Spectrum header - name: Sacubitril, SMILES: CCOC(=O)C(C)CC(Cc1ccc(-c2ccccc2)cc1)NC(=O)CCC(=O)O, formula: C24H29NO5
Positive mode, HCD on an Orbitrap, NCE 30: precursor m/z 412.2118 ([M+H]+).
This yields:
(100.0390; 3) <C4H6NO2+>; (167.0851; 4) <C13H11+>; (193.1008; 25) <C15H13+>; (221.1321; 11) <C17H17+>; (231.1167; 3) <C18H15+>; (249.1267; 4) <C18H17O+>; (266.1535; 100) <C18H20NO+>; (320.1652; 3) <C21H22NO2+>
